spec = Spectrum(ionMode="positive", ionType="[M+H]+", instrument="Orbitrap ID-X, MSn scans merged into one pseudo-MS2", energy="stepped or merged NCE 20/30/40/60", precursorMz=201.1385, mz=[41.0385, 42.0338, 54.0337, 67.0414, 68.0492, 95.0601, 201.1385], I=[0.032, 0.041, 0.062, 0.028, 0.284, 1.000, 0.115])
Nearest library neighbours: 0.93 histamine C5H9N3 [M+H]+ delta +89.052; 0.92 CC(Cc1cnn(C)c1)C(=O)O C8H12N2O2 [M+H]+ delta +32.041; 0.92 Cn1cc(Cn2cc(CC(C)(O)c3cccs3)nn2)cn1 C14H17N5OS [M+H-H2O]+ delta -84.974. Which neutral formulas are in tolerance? C13H16N2 (-0.6 ppm). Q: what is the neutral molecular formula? C13H16N2. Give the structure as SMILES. Cc1cccc(C(C)c2cnc[nH]2)c1C.
